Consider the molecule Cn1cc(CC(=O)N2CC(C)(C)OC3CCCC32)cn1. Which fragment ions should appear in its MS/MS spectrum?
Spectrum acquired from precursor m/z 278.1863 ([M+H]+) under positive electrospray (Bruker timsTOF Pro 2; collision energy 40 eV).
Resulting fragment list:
S > 30 %: 95.061 [C5H7N2+]. M 5–30 %: 72.081 [C4H10N+]; 123.056 [C6H7N2O+]; 138.128 [C9H16N+]; 156.139 [C9H18NO+]; 278.187 [C15H24N3O2+]. W ≤ 5 %: 84.082 [C5H10N+].
